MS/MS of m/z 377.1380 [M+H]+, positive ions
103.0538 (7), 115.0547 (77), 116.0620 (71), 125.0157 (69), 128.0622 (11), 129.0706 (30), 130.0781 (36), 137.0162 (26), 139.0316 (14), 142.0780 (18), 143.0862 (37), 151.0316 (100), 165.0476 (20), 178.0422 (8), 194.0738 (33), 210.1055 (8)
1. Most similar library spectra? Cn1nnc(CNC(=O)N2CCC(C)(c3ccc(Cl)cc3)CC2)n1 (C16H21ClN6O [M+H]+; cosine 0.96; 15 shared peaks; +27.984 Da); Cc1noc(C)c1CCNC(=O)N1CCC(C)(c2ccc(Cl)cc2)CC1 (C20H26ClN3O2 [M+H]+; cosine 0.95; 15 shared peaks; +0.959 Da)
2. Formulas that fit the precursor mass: C18H21ClN4O3 (+1.3 ppm), C16H20ClF3N4O (+7.8 ppm), C15H22ClF5N2O (-8.9 ppm); 127 CHNOPSFCl formulas within 10 ppm
3. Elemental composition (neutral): C18H21ClN4O3
4. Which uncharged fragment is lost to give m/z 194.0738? C7H9N3O3
5. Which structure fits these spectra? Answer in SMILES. C(=O)(NCc1cc(C(N)=O)no1)N1CCC(C)(c2ccc(Cl)cc2)CC1
6. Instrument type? Bruker timsTOF Pro 2
7. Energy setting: 60 eV
8. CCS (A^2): 190.1
